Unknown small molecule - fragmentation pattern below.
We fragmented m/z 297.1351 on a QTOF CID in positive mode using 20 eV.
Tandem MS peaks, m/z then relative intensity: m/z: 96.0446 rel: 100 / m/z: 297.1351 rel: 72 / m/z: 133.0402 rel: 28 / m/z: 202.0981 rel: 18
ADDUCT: [M+H]+
NEUTRAL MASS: 296.1273
PRECURSOR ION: C16H17N4O2+
FRAGMENTS: 202.0981 C11H12N3O+; 133.0402 C7H5N2O+; 96.0446 C5H6NO+
FORMULA: C16H16N4O2
GROUPS: amide, nitrile, pyridine, pyrrolidine
SMILES: O(c1cccnc1)C1CCN(C(=O)c2cc(C#N)cn2C)C1
